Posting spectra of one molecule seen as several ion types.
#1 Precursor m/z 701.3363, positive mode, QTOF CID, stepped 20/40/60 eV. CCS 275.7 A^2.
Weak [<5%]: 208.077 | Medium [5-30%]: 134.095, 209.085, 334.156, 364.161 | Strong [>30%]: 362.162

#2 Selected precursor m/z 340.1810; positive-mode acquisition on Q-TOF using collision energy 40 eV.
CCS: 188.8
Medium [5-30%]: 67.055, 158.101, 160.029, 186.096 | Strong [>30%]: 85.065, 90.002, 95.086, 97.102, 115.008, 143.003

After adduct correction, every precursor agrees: 339.1735 from 701.3363 as [2M+Na]+; 339.1737 from 340.1810 as [M+H]+.
Formula: C15H25N5O2S
Fragments: from the [M+H]+ precursor, 143.003 C3H3N4OS+; 97.102 C7H13+; 95.086 C7H11+; 90.002 C2H4NOS+; 85.065 C5H9O+
Smiles: CC1CCC(NC(=O)CSc2nnnn2C2CCOCC2)CC1
Name: N-(4-methylcyclohexyl)-2-{[1-(oxan-4-yl)-1H-1,2,3,4-tetrazol-5-yl]sulfanyl}acetamide
